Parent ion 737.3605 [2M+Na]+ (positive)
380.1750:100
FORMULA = C20H24FN3O2
INSTRUMENT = Bruker timsTOF Pro 2
COLLISION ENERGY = 40 eV
CCS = 263.2
